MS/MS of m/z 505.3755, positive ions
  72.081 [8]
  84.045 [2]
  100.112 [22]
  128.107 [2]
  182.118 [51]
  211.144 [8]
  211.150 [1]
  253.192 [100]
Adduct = [2M+H]+
Formula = C14H24N2O2
Fragments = 253.192 C14H25N2O2+, 182.118 C10H16NO2+, 100.112 C6H14N+
Smiles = CCCN(C(=O)C1CC(=O)N(C(C)C)C1)C1CC1
Instrument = Bruker timsTOF Pro 2
Collision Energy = 40 eV
Ccs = 225.8
